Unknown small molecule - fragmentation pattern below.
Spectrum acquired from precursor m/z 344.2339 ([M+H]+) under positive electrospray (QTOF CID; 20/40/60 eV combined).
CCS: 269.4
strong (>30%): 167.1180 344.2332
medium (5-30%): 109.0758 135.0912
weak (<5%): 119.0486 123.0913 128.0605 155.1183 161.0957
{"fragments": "167.1180 C9H15N2O+; 161.0957 C11H13O+; 155.1183 C8H15N2O+; 135.0912 C8H11N2+; 109.0758 C6H9N2+", "formula": "C20H29N3O2", "rdbe": "8", "groups": "methoxy, secondary amine, benzene ring, pyrazole", "smiles": "c1c(CNCc2c(C)nn(CCOC)c2C)ccc2c1CC(C)(C)O2"}
